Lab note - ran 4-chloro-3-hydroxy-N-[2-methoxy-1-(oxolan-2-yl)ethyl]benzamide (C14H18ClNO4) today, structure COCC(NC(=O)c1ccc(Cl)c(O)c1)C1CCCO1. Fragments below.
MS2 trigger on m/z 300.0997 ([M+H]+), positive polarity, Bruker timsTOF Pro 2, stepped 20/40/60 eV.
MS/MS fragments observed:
strong (>30%): 154.9906 [C7H4ClO2+] 268.0742 [C13H15ClNO3+]
medium (5-30%): 97.0654 [C6H9O+] 99.0002 [C5H4Cl+] 126.9952 [C6H4ClO+] 172.0166 [C7H7ClNO2+] 300.1003 [C14H19ClNO4+]
weak (<5%): 72.9850
CCS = 166.4
